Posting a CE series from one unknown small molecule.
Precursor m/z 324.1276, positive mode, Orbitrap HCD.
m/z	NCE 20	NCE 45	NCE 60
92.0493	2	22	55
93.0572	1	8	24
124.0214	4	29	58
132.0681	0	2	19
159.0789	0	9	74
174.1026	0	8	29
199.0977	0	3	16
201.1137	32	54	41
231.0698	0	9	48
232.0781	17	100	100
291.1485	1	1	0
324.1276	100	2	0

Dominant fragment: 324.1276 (C17H18N5S+) at low energy, 232.0781 (C11H12N4S+) at high energy.
ADDUCT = [M+H]+
FRAGMENTS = 232.0781 C11H12N4S+; 231.0698 C11H11N4S+; 201.1137 C11H13N4+; 199.0977 C11H11N4+; 124.0214 C6H6NS+; 93.0572 C6H7N+; 92.0493 C6H6N+
FORMULA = C17H17N5S
SMILES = Cc1ccc(N2CCn3c(SCc4ccccn4)nnc32)cc1
